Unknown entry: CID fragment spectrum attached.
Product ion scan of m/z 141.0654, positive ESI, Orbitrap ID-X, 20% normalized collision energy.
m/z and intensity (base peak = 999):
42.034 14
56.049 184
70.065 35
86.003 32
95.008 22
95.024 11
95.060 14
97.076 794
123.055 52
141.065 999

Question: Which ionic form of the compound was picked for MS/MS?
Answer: [M+H]+
Question: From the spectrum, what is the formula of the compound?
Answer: C6H8N2O2
Question: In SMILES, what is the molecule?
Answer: Cc1cnn(C)c1C(=O)O
